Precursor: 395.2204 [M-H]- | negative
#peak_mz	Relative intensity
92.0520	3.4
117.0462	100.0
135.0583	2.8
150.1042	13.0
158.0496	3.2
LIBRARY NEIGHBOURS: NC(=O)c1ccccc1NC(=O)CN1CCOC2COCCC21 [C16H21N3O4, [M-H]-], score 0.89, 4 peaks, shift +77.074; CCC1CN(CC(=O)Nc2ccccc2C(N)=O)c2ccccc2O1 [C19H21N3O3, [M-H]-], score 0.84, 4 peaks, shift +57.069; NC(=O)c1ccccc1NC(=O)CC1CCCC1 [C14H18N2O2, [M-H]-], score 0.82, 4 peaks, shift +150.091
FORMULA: C21H28N6O2
FRAGMENTS: 150.1042 C8H12N3-; 117.0462 C7H5N2-; 92.0520 C6H6N-
GROUPS: amide; tertiary amine; benzene ring; piperazine; pyrimidine
SMILES: Cc1cc(N2CCN(CC(=O)Nc3ccccc3C(N)=O)CC2)nc(C(C)C)n1
INSTRUMENT: Bruker timsTOF Pro 2
COLLISION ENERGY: 60 eV
CCS: 212.8
